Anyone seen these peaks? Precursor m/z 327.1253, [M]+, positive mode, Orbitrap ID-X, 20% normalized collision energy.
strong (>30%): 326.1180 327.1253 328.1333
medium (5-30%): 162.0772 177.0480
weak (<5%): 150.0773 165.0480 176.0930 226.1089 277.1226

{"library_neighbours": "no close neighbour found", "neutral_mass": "327.1266", "formula": "C15H17N7S"}
